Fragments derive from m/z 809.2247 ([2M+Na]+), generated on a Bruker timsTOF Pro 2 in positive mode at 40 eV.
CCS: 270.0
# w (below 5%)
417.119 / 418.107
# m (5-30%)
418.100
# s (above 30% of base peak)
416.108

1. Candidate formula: C18H23N3O3S2
